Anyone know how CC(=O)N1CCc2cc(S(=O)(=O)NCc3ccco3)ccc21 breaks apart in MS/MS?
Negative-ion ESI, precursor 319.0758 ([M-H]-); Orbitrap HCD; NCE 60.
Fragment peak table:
41.003:88[C2HO-] 49.008:63[C4H-] 63.962:412[O2S-] 64.970:988[HO2S-] 67.018:337[C4H3O-] 93.034:53 118.029:149 118.066:101[C8H8N-] 124.056:70 145.076:89 159.068:93[C10H9NO-] 160.076:999[C10H10NO-] 175.087:84 181.019:119[C8H7NO2S-] 224.038:184[C10H10NO3S-] 239.049:200[C10H11N2O3S-]
